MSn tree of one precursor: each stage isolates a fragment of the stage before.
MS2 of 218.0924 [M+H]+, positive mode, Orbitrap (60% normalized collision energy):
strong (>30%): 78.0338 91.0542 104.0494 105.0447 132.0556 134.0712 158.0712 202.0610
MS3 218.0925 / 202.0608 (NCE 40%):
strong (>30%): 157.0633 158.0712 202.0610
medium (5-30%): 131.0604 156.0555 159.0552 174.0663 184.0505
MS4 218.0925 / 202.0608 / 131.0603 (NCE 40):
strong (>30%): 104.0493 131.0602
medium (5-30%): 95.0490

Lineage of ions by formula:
C11H12N3O2+, minus CH4 gives C10H8N3O2+
1. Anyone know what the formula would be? C11H11N3O2
2. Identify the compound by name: 6-cyclopropyl-1-methyl-1H-pyrazolo[3,4-b]pyridine-4-carboxylic acid
3. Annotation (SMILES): Cn1ncc2c(C(=O)O)cc(C3CC3)nc21
